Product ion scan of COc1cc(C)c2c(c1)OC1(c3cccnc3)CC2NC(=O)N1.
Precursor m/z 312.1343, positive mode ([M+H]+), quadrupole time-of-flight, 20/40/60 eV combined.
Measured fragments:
# large, 30-100%
147.056 [C8H7N2O+],252.102 [C16H14NO2+],312.135 [C17H18N3O3+]
# medium, 5-30%
78.034 [C5H4N+],80.050 [C5H6N+],105.046 [C6H5N2+],131.061 [C8H7N2+],166.087 [C9H12NO2+],190.087 [C11H12NO2+],208.076 [C14H10NO+],209.083 [C14H11NO+],238.085 [C15H12NO2+]
# small, 0-5%
104.050 [C7H6N+],146.060 [C9H8NO+],175.064 [C10H9NO2+],237.079 [C15H11NO2+]
